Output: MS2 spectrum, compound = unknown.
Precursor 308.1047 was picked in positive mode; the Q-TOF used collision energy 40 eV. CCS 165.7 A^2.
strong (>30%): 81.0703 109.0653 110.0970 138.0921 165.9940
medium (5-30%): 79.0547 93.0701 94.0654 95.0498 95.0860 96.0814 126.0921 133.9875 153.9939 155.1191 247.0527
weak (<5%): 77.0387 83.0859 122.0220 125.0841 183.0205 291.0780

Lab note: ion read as [M+H]+, so M = 308.1047 - 1.0073 = 307.0974 Da.
48 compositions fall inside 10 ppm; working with C12H16F3N3OS (+2.6 ppm; RDBE 5).
Peak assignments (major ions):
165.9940 C5H3F3NS+, loss of C7H14N2O
155.1191 C8H15N2O+, loss of C4H2F3NS
153.9939 C4H3F3NS+, loss of C8H14N2O
138.0921 C8H12NO+, loss of C4H5F3N2S
126.0921 C7H12NO+, loss of C5H5F3N2S
110.0970 C7H12N+, loss of C5H5F3N2OS
109.0653 C7H9O+, loss of C5H8F3N3S
81.0703 C6H9+, loss of C6H8F3N3OS
79.0547 C6H7+, loss of C6H10F3N3OS
Structural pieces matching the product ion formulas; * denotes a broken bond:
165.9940 *Cc1nc(C(F)(F)F)cs1
155.1191 *CNC1CCCCC1C(N)=O
153.9939 *c1nc(C(F)(F)F)cs1
138.0921 *CNC1CCCCC1C(*)=O
Structure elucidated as NC(=O)C1CCCCC1NCc1nc(C(F)(F)F)cs1; its formula is C12H16F3N3OS.
